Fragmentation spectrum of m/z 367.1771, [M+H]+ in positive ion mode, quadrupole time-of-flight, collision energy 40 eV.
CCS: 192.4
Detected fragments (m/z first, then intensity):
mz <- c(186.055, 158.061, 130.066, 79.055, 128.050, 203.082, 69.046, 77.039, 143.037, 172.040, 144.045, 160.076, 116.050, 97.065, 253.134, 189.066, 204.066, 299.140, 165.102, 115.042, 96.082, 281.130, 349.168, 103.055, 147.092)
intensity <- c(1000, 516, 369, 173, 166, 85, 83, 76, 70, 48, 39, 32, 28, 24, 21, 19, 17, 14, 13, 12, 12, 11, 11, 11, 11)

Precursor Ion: C20H23N4O3+
Fragments: 186.055 C11H8NO2+; 158.061 C10H8NO+; 130.066 C9H8N+; 128.050 C9H6N+; 79.055 C6H7+
Diagnostic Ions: 77.039 = phenyl
Formula: C20H22N4O3
Name: rac-N-[(1R,2R)-2-hydroxy-4-[(1H-pyrazol-1-yl)methyl]cyclopentyl]-2-methoxyquinoline-4-carboxamide
Smiles: COc1cc(C(=O)NC2CC(Cn3cccn3)CC2O)c2ccccc2n1
